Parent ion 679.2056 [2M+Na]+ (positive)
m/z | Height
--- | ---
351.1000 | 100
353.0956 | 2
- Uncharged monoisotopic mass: 328.1093
- Proposed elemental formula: C14H20N2O5S
- Precursor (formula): C28H40N4NaO10S2+
- Which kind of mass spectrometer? Bruker timsTOF Pro 2
- Energy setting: 20 eV
- CCS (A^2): 259.7
